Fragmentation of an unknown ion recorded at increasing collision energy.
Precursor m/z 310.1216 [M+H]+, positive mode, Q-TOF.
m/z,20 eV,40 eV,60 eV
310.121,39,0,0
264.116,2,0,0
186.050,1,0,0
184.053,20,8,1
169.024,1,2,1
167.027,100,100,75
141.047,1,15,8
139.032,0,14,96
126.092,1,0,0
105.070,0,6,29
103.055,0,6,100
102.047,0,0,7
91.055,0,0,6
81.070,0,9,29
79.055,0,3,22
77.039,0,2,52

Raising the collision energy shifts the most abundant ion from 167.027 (C9H8ClO+) to 103.055 (C8H7+).
{"fragments": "184.053 C9H11ClNO+, 167.027 C9H8ClO+, 141.047 C8H10Cl+, 139.032 C8H8Cl+, 105.070 C8H9+, 103.055 C8H7+, 81.070 C6H9+, 79.055 C6H7+", "formula": "C16H20ClNO3", "smiles": "C1CC(C(=O)O)CCC1NC(=O)c1cc(C)c(C)cc1Cl"}
